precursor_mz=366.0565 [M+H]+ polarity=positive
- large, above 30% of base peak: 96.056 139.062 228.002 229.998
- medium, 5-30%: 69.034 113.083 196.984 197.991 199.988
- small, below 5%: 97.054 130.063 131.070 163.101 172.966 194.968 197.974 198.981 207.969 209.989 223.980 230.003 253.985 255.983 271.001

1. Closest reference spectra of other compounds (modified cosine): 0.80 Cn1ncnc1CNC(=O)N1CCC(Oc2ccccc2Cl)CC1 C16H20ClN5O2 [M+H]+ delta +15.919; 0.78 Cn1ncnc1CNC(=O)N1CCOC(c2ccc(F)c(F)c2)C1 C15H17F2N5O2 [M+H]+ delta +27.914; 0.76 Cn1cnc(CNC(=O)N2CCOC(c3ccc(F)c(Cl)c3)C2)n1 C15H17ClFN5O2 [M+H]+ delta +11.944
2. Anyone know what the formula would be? C14H16BrN5O2
3. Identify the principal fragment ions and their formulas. 228.002 C9H11BrNO+, 139.062 C5H7N4O+, 96.056 C4H6N3+
4. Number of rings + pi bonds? 9
5. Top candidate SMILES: O=C(NCCc1ncn[nH]1)C1CCOC1c1cncc(Br)c1
6. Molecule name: rac-(2R,3R)-2-(5-bromopyridin-3-yl)-N-[2-(1H-1,2,4-triazol-5-yl)ethyl]oxolane-3-carboxamide
7. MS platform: Bruker timsTOF Pro 2
8. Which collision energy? 40 eV
9. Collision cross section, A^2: 170.3
